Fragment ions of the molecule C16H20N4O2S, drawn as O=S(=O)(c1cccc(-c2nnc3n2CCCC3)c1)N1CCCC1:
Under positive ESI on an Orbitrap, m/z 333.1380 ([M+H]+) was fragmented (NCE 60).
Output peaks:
199.110:999 198.102:110 231.100:65 70.065:55 171.079:49 200.118:38 216.113:31 104.049:21
